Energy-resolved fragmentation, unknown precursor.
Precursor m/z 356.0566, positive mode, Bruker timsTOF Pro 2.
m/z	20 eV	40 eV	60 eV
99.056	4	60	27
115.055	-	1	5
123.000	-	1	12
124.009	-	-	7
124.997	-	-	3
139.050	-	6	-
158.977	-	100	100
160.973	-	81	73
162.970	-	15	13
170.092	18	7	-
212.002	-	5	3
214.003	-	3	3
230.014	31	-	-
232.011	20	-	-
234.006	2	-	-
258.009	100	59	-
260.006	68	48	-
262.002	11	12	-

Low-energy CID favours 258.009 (C11H10Cl2NO2+), whereas high-energy CID favours 158.977 (C7H5Cl2+).
{"adduct": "[M+H]+", "fragments": "258.009 C11H10Cl2NO2+; 230.014 C10H10Cl2NO+; 170.092 C7H12N3O2+; 158.977 C7H5Cl2+; 123.000 C7H4Cl+; 99.056 C4H7N2O+", "formula": "C15H15Cl2N3O3", "smiles": "Cc1cc(NC(=O)CN(C)C(=O)Cc2ccc(Cl)c(Cl)c2)no1"}
